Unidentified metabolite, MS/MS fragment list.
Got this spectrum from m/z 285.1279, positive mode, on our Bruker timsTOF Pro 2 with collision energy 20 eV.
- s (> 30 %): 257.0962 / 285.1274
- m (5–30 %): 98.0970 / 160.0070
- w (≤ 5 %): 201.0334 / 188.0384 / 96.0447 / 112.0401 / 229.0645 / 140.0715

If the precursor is [M+H]+, then M = 285.1279 - 1.0073 = 284.1206 Da.
formula_candidates=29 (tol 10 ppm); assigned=C13H20N2O3S; error=+4.1 ppm; rdbe=5
Given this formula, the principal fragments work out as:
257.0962 C11H17N2O3S+, loss of ethylene (C2H4)
201.0334 C7H9N2O3S+, loss of C6H12
188.0384 C7H10NO3S+, loss of C6H11N
160.0070 C5H6NO3S+, loss of C8H15N
98.0970 C6H12N+, loss of C7H9NO3S
Suggested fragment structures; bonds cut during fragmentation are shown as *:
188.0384 *S(=O)(=O)c1ccc(OCC)nc1
160.0070 *Oc1ccc(S(*)(=O)=O)cn1
98.0970 *N(CC)CC(=C)C
The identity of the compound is C=C(C)CN(CC)S(=O)(=O)c1ccc(OCC)nc1, formula C13H20N2O3S.
